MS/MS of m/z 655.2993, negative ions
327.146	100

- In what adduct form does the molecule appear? [2M-H]-
- Based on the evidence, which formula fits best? C17H20N4O3
- Which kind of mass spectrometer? Bruker timsTOF Pro 2
- CE: 20 eV
- CCS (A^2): 247.4
